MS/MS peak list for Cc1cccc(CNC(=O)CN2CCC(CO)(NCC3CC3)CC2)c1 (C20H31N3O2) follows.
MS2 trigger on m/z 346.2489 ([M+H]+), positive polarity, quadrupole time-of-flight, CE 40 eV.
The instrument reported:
>30%: 126.0919 [C7H12NO+],105.0702 [C8H9+]. 5-30%: 191.1185 [C11H15N2O+],108.0810 [C7H10N+],97.0651 [C6H9O+],96.0812 [C6H10N+],83.0492 [C5H7O+]. <5%: 275.1758 [C16H23N2O2+],257.1649 [C16H21N2O+],154.0869 [C8H12NO2+],146.0965 [C10H12N+],136.1126 [C9H14N+],134.0972 [C9H12N+],98.0968 [C6H12N+],79.0545 [C6H7+].
Ion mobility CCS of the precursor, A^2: 190.0
